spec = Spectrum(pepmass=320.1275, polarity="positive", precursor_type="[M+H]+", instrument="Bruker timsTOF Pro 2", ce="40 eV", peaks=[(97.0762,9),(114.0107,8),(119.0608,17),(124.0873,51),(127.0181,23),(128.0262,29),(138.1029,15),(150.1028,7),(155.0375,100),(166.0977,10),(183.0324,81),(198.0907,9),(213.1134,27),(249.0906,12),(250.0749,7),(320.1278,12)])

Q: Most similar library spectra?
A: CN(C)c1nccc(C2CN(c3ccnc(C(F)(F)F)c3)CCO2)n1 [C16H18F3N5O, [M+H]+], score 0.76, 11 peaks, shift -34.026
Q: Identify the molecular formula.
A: C15H18ClN5O
Q: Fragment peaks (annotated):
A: 183.0324 C8H8ClN2O+; 155.0375 C7H8ClN2+; 124.0873 C6H10N3+
Q: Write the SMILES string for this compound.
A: CN(C)c1nccc(C2CN(c3ccncc3Cl)CCO2)n1
